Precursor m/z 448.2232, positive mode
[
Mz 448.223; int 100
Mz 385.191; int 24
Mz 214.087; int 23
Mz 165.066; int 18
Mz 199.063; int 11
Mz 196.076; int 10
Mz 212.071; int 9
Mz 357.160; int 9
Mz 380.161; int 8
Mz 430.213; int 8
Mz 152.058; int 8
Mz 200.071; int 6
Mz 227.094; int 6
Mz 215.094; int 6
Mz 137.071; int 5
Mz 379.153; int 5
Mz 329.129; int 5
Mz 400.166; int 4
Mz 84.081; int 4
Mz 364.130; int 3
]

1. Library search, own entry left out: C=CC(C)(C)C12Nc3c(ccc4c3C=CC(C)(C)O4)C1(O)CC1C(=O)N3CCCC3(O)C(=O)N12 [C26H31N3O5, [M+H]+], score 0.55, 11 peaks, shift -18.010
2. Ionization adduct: [M+H]+
3. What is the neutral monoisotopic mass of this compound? 447.2158
4. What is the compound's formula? C26H29N3O4
5. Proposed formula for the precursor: C26H30N3O4+
6. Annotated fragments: 385.191 C25H25N2O2+, 214.087 C13H12NO2+, 165.066 C8H9N2O2+
7. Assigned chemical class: Benzopyrans / 1-benzopyrans
8. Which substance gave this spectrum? Taichunamide H
9. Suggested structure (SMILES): CC1(C)C=Cc2c(ccc3c2N=C2C3(O)CC34NC(=O)C5(CCCN5C3=O)CC4C2(C)C)O1
10. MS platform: Orbitrap ID-X
11. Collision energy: merged NCE 20/45/60
